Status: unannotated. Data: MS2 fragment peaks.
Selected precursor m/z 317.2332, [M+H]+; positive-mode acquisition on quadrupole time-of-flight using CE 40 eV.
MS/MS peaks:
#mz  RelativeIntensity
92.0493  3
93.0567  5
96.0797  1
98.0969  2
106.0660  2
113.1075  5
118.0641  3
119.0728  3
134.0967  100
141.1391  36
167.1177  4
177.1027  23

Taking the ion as [M+H]+, the neutral mass is 317.2332 - 1.0073 = 316.2259 Da.
Searched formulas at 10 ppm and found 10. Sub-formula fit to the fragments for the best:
C8H26F2N10O 0.0 ppm, 60%
C18H28N4O -1.2 ppm, 98%
C11H25FN10 +3.7 ppm, 87%
C15H29FN4O2 -4.8 ppm, 32%
On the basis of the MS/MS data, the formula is C18H28N4O (-1.2 ppm; 7 rings and double bonds).
MS2 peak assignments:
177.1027 C10H13N2O+, loss of C8H16N2
167.1177 C9H15N2O+, loss of C9H14N2
141.1391 C8H17N2+, loss of C10H12N2O
134.0967 C9H12N+, loss of C9H17N3O
119.0728 C8H9N+, loss of C10H20N3O
113.1075 C6H13N2+, loss of C12H16N2O
93.0567 C6H7N+, loss of C12H22N3O
Substructure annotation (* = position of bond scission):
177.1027 *C(=O)NC(c1ccccn1)C(C)C
167.1177 *C(=O)N1CCC2CCC(C1)N2C
141.1391 *N1CCC2CCC(C1)N2C
134.0967 *C(c1ccccn1)C(C)C
So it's N(C(=O)N1CCC2CCC(C1)N2C)C(c1ccccn1)C(C)C, which fits C18H28N4O.
